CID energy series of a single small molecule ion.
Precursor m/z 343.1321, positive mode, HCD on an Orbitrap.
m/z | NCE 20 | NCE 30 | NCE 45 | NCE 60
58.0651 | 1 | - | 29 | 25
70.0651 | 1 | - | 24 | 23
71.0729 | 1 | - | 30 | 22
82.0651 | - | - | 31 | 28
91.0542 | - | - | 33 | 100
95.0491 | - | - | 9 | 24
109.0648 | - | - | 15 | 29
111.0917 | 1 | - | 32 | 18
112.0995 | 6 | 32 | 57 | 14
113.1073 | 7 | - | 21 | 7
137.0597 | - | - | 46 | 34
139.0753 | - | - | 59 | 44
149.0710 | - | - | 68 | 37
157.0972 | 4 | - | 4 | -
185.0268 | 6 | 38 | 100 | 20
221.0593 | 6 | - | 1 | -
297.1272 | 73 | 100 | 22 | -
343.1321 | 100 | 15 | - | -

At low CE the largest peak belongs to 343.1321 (C15H23N2O5S+); by high CE, 91.0542 (C7H7+) is largest.
adduct: [M+H]+
fragments: 297.1272 C14H21N2O3S+; 185.0268 C8H9O3S+; 113.1073 C6H13N2+; 112.0995 C6H12N2+; 111.0917 C6H11N2+; 109.0648 C7H9O+; 95.0491 C6H7O+; 91.0542 C7H7+
formula: C15H22N2O5S
smiles: COc1ccc(S(=O)(=O)N2CCCN(CC(=O)O)CC2)cc1C
